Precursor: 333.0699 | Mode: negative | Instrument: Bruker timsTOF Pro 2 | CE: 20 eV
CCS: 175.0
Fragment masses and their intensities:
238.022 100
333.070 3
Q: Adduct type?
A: [M-H]-
Q: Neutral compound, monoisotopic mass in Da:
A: 334.0767
Q: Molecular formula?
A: C14H15ClN6S
Q: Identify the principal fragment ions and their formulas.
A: 238.022 C10H9ClN3S-
Q: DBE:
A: 10
Q: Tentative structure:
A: CCn1c(SCCc2c[nH]nn2)nnc1-c1cccc(Cl)c1
